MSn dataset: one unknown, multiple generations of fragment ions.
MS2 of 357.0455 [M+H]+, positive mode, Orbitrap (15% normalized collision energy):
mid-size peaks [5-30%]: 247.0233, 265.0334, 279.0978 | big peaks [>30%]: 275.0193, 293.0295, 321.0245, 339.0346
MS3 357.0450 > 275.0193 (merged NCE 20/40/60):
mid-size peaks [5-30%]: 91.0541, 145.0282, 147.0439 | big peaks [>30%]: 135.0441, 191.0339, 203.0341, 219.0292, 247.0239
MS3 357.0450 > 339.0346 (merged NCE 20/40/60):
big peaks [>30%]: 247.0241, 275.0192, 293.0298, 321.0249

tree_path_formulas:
C14H13O11+ -(CH6O4)-> C13H7O7+
C14H13O11+ -(H2O)-> C14H11O10+
From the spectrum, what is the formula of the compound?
C14H12O11
Structure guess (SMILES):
O=C(O)CC(C(=O)O)C1c2c(cc(O)c(O)c2O)C(=O)OC1C(=O)O
Structure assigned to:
(2R)-2-[(3S)-3-carboxy-5,6,7-trihydroxy-1-oxo-3,4-dihydro-1H-2-benzopyran-4-yl]butanedioic acid
